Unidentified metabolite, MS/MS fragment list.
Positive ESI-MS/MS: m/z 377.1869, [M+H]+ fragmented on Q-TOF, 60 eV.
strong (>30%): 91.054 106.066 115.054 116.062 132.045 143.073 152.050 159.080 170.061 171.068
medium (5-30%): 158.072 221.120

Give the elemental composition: C23H24N2O3
In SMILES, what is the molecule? Cc1ccc2c(CC(=O)Nc3cccc(CN4CCCC4=O)c3)coc2c1C
